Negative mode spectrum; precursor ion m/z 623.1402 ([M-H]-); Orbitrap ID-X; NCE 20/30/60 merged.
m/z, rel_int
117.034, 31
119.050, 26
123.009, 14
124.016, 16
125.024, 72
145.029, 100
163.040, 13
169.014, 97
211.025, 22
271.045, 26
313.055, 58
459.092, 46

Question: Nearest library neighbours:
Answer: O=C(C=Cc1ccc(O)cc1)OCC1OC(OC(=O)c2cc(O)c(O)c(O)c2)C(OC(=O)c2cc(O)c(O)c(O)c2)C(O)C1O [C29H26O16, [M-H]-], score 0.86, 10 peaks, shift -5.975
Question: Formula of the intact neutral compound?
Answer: C31H28O14
Question: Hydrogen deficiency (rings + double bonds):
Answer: 18
Question: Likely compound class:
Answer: Tannins
Question: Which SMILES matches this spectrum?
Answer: O=C(C=Cc1ccc(O)cc1)OCC1OC(OC(=O)c2cc(O)c(O)c(O)c2)C(OC(=O)C=Cc2ccc(O)cc2)C(O)C1O
